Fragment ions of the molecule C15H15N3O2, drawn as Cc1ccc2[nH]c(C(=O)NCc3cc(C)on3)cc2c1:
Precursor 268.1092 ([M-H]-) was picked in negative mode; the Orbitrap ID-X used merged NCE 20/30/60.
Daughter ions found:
40.019  0.09; 41.003  0.03; 82.029  1.00; 268.109  0.08
